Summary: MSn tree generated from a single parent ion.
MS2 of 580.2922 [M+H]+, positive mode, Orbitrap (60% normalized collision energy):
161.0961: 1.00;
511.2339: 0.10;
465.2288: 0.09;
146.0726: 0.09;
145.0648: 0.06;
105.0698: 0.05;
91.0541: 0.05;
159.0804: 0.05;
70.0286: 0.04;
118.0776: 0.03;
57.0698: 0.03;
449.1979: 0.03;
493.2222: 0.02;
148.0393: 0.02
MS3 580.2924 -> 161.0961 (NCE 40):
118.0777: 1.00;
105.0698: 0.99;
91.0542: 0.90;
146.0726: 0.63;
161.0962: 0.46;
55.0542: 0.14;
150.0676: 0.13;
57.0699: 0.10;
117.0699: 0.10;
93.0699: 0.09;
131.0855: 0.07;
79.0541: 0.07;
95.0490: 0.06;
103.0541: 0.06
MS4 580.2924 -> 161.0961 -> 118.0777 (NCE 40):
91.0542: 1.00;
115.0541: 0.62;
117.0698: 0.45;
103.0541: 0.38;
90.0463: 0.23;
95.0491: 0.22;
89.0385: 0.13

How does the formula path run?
C34H38N5O4+ -(C23H25N5O3)-> C11H13O+ -(C2H3O)-> C9H10+
So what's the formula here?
C34H37N5O4
Annotation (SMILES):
Cc1c(NC(=O)c2ccc(C(C)(C)C)cc2)cccc1-c1cn(C)c(=O)c(Nc2ccc(C(=O)N3CCOCC3)cc2)n1
